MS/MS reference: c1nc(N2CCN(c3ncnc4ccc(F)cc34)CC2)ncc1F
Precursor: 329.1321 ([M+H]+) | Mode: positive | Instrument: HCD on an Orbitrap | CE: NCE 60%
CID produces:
major (over 30%): 163.0666, 166.0775 [C8H9FN3+], 190.0775 [C10H9FN3+]
moderate (5 to 30%): 115.0302, 124.0305 [C5H3FN3+], 140.0619 [C6H7FN3+], 149.0509 [C8H6FN2+], 151.0540, 167.0728 [C7H8FN4+]
minor (up to 5%): 44.0495 [C2H6N+], 96.0443, 146.0401
